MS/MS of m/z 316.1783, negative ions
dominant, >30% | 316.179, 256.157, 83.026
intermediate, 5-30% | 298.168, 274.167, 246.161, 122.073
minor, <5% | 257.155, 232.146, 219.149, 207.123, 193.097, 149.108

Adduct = [M-H]-
Neutral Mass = 317.1852
Formula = C16H23N5O2
Smiles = Cc1nc(C(C)(C)NC(=O)c2cc(C3CCCCC3)[nH]n2)no1
Instrument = Bruker timsTOF Pro 2
Collision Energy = 20 eV
Ccs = 191.1
